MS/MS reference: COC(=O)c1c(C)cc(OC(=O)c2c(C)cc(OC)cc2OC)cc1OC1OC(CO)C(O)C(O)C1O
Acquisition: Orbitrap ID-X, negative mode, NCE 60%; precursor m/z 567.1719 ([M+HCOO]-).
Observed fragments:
**+++ (>30%)** 44.9979 [CHO2-]	149.0243 [C8H5O3-]
**++ (5-30%)** 137.0242
